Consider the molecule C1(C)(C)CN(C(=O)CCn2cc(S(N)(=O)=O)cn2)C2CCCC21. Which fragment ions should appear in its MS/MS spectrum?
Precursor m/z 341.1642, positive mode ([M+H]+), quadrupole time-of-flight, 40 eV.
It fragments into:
84.045 6
109.102 2
114.997 3
123.117 3
138.128 8
140.144 4
194.154 100
202.029 3
CCS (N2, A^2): 185.7
